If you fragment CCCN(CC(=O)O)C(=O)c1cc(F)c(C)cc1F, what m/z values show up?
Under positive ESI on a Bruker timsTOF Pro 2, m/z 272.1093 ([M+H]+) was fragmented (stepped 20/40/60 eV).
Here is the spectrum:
155.031:1.00 [C8H5F2O+]; 127.036:0.41 [C7H5F2+]; 101.021:0.12; 107.030:0.10; 72.081:0.03 [C4H10N+]
CCS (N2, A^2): 156.0
